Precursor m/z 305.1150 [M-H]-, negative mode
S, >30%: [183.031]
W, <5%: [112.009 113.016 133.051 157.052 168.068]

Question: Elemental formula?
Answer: C16H14N6O
Question: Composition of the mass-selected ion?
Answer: C16H13N6O-
Question: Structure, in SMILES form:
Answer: CCn1c(NC(=O)c2cnc(C)cn2)nc2cc(C#N)ccc21
Question: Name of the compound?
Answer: N-(5-cyano-1-ethyl-1H-1,3-benzodiazol-2-yl)-5-methylpyrazine-2-carboxamide
Question: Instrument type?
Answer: Bruker timsTOF Pro 2
Question: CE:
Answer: 60 eV
Question: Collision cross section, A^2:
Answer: 175.6
